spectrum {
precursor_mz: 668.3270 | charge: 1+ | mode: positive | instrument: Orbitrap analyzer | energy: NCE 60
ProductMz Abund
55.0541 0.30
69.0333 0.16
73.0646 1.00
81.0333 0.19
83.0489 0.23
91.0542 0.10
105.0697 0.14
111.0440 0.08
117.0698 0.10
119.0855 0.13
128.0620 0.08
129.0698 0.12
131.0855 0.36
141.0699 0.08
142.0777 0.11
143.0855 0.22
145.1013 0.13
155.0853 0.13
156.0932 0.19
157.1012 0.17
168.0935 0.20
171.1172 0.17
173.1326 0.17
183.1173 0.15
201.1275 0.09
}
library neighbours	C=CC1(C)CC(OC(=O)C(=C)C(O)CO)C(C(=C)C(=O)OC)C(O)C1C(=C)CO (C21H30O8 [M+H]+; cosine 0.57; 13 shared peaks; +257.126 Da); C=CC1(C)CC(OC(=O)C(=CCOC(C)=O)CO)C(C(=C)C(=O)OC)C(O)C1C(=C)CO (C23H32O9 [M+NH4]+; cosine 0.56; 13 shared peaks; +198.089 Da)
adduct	[M+NH4]+
formula	C33H46O13
class	Carboxylic acids and derivatives / Pentacarboxylic acids and derivatives
smiles	CCC(C)(OC(C)=O)C(=O)OC1C(OC(C)=O)CC2C(C)(C3CC4C=COC4O3)C(C)CC(OC(C)=O)C2(COC(C)=O)C12CO2
name	Clerodendrin b acetate
reported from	Volkameria inermis
